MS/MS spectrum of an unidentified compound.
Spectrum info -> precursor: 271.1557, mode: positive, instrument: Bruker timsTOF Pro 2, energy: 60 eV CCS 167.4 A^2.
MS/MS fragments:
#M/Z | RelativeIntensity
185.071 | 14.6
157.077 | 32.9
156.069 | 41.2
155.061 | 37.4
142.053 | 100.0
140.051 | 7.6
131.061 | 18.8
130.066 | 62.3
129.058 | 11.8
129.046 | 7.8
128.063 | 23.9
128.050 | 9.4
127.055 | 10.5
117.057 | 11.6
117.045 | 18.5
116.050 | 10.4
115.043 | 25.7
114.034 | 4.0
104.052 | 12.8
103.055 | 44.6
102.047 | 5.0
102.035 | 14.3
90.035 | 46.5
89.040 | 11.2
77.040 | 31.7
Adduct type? [M+H]+
Dominant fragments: 156.069 C10H8N2+; 155.061 C10H7N2+; 142.053 C9H6N2+; 130.066 C9H8N+; 90.035 C6H4N+
Composition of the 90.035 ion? C6H4N+
What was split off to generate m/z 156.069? C5H11N2O
Hallmark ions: 77.040 = phenyl
Molecular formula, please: C15H18N4O
Name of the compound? (3R)-1-[4-(4-methyl-1H-pyrazol-1-yl)benzoyl]pyrrolidin-3-amine
Best-matching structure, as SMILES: Cc1cnn(-c2ccc(C(=O)N3CCC(N)C3)cc2)c1
